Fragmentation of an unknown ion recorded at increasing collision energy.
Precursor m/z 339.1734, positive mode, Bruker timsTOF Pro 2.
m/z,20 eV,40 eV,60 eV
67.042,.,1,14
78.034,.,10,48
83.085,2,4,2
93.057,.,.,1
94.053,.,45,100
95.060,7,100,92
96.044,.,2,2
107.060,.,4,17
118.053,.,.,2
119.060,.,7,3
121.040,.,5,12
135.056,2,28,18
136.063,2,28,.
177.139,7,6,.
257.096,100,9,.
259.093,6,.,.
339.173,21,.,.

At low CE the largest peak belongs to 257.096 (C11H17N2O3S+); by high CE, 94.053 (C5H6N2+) is largest.
- Adduct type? [M+H]+
- What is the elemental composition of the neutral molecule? C17H26N2O3S
- Which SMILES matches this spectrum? n1(C(=O)CS(=O)(=O)CC(C)C)ccccc1=NC1CCCCC1
